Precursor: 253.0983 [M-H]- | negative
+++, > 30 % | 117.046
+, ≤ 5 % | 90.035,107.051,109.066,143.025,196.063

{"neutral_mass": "254.1055", "formula": "C15H14N2O2", "fragments": "143.025 C8H3N2O-, 117.046 C7H5N2-", "rdbe": "10", "smiles": "Cc1oc(C)c(C(=O)Nc2cccc(C#N)c2)c1C", "instrument": "Bruker timsTOF Pro 2", "collision_energy": "40 eV", "ccs": "162.4"}
